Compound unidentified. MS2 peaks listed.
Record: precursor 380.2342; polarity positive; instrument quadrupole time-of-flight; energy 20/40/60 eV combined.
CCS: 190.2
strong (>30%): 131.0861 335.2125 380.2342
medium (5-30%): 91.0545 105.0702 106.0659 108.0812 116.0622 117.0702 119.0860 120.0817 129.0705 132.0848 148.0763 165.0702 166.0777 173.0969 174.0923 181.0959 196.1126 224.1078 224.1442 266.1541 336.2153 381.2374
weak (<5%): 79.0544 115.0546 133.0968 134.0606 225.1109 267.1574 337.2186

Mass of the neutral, [M+H]+ basis: 380.2342 - 1.0073 = 379.2269 Da
10 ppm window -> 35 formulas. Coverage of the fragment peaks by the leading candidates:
C14H31FN7O2P +2.2 ppm, 61%
C23H29N3O2 +2.5 ppm, 83%
C13H27F2N9O2 +3.5 ppm, 61%
C16H26FN9O +6.6 ppm, 80%
Formula C23H29N3O2 matches the most product ion signal (+2.5 ppm, 11 rings plus double bonds).
Proposed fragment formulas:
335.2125 C22H27N2O+, loss of formamide (or NH3 + CO) (CH3NO)
131.0861 C10H11+, loss of C13H19N3O2
106.0659 C7H8N+, loss of C16H22N2O2
105.0702 C8H9+, loss of C15H21N3O2
91.0545 C7H7+, loss of C16H23N3O2; benzyl/tropylium
Fragment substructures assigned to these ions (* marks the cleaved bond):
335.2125 *C1CCCN1Cc1cccc(NC(=O)CC(C)c2ccccc2C)c1
131.0861 *CC(C)c1ccccc1C
106.0659 *Cc1cccc(N*)c1
91.0545 *c1ccccc1C
It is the C23H29N3O2 compound drawn as c1c(CN2CCCC2C(N)=O)cccc1NC(=O)CC(C)c1ccccc1C.
